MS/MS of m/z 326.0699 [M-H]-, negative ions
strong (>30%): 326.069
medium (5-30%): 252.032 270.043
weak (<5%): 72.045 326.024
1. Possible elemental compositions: C12H19F2NO3S2 (-0.8 ppm), C17H14ClN3O2 (-0.8 ppm), C14H18Cl2F3N (+1.0 ppm), C14H17NO6S (-1.5 ppm), C12H17ClF3N3S (-3.7 ppm); 31 CHNOPSFCl formulas within 5 ppm
2. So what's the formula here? C17H14ClN3O2
3. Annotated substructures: amide, benzene ring, aryl chloride
4. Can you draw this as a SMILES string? CCC(=O)Nc1ccccc1-c1nc2cc(Cl)ccc2[nH]c1=O
5. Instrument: Orbitrap ID-X
6. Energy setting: NCE 20%
